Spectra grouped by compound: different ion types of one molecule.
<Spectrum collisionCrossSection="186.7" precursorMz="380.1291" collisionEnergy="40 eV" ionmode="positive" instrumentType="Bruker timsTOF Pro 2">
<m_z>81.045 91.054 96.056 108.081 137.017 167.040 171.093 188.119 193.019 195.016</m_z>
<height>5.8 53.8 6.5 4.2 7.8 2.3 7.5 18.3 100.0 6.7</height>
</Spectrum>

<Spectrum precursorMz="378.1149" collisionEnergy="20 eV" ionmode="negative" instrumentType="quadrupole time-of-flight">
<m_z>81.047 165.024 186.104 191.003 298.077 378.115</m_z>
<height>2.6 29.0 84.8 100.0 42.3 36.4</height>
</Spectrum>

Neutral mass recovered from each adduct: 379.1218 from 380.1291 as [M+H]+, 379.1222 from 378.1149 as [M-H]-.
1. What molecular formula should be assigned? C18H17N7OS
2. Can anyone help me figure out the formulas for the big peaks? from the [M-H]- precursor, 298.077 C14H12N5OS-; 191.003 C7H3N4OS-; 186.104 C11H12N3-; 165.024 C6H5N4S-
3. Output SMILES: O=C(Nc1c[nH]nc1-c1nccs1)N(Cc1ccccc1)Cc1cc[nH]n1
